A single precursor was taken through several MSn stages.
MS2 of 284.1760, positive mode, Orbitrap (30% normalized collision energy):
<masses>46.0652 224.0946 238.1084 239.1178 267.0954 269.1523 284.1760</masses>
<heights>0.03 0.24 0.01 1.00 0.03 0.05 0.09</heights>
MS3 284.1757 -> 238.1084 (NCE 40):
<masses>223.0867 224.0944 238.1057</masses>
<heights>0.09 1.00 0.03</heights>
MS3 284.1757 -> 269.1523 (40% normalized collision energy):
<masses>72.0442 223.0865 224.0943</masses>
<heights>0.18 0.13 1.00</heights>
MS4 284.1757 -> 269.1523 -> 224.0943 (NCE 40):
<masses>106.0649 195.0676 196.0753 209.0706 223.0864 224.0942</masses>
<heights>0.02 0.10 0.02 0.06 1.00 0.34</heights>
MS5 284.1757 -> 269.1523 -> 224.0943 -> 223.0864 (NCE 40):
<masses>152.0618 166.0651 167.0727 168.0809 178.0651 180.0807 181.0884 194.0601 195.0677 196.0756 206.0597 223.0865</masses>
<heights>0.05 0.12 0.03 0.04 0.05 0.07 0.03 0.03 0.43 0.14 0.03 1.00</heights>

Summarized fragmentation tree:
C17H22N3O+ -(C2H8N)-> C15H14N2O+
C17H22N3O+ -(CH3)-> C16H19N3O+ -(C2H7N)-> C14H12N2O+ -(H)-> C14H11N2O+
adduct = [M+H]+
formula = C17H21N3O
smiles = CN(C)C(=O)Nc1cccc(-c2ccc(N(C)C)cc2)c1
name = Atglistatin
